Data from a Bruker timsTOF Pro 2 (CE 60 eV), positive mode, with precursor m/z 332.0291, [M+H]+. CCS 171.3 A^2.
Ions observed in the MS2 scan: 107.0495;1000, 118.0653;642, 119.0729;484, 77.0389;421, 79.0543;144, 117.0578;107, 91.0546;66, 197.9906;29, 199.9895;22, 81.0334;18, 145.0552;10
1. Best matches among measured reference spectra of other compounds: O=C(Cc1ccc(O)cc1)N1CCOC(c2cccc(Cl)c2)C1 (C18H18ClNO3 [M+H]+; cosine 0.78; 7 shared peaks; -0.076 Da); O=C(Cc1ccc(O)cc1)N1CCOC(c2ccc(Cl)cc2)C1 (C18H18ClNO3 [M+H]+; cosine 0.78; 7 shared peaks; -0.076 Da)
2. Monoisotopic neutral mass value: 331.0208
3. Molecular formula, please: C16H14BrNO2
4. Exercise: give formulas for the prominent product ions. 119.0729 C8H9N+; 118.0653 C8H8N+; 117.0578 C8H7N+; 107.0495 C7H7O+; 91.0546 C7H7+; 79.0543 C6H7+; 77.0389 C6H5+
5. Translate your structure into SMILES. C(=O)(Cc1cccc(O)c1)N1CCc2cc(Br)ccc21
